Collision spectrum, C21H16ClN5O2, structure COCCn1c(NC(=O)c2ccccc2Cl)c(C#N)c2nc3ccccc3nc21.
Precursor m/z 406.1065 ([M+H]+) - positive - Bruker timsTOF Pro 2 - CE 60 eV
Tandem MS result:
[74.0161, 4] = C6H2+
[75.0240, 9] = C6H3+
[111.0001, 92] = C6H4Cl+
[138.9950, 100] = C7H4ClO+
CCS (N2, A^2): 195.6
